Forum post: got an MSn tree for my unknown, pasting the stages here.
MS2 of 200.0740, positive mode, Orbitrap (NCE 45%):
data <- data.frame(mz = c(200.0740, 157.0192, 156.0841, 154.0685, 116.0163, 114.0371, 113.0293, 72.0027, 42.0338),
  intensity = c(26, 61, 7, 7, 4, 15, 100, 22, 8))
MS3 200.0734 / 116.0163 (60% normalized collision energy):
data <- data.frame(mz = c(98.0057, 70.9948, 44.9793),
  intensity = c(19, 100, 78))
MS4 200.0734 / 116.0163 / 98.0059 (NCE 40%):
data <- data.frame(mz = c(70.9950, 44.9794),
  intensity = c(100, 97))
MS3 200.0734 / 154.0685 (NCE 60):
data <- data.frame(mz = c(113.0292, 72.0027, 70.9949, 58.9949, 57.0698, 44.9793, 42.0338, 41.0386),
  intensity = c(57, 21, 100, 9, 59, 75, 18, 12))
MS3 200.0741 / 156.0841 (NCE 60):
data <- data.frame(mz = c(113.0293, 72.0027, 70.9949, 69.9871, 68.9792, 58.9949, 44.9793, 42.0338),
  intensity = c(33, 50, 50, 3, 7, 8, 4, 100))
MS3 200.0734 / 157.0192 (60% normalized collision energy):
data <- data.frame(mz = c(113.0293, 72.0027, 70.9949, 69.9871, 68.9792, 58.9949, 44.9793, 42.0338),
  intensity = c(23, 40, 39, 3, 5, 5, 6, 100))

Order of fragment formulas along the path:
C9H14NO2S+, minus C5H8O gives C4H6NOS+, minus H2O gives C4H4NS+
C9H14NO2S+, minus CH2O2 gives C8H12NS+
C9H14NO2S+, minus CO2 gives C8H14NS+
C9H14NO2S+, minus C3H7 gives C6H7NO2S+
adduct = [M+H]+
formula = C9H13NO2S
smiles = Cc1nc(CC(C)C)c(C(=O)O)s1
